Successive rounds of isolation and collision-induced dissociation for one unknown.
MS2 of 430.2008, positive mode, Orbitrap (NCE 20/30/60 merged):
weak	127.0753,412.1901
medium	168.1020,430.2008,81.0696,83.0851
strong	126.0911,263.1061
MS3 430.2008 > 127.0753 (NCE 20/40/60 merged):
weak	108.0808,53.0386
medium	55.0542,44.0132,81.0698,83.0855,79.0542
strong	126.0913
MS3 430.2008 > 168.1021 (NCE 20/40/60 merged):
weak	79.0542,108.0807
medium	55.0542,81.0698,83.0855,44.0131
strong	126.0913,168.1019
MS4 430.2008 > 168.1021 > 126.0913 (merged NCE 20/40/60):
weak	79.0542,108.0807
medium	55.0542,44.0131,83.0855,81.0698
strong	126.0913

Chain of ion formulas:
C22H29ClN5O2+ -(C13H15ClN4)-> C9H14NO2+ -(C2H2O)-> C7H12NO+
Question: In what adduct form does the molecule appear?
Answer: [M+H]+
Question: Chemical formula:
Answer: C22H28ClN5O2
Question: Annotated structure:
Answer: CC(=O)NC1CCCC(C(=O)Nc2cc(-c3cnn4c3CC(C)(C)C4)c(Cl)cn2)C1
